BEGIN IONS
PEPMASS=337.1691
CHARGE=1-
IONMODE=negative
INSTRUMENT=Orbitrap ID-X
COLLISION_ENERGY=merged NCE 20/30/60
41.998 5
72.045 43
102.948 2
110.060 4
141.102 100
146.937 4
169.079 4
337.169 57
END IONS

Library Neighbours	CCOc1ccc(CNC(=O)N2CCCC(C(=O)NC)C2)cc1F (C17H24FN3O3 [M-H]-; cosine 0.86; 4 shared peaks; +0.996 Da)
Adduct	[M-H]-
Formula	C16H26N4O2S
Fragments	141.102 C7H13N2O-, 72.045 C3H6NO-, 41.998 CNO-
Diagnostic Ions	41.998 = cyanate
Groups	amide; urea; piperidine; thiazole
Smiles	CNC(=O)C1CCCN(C(=O)Nc2sc(C)nc2CC(C)C)C1
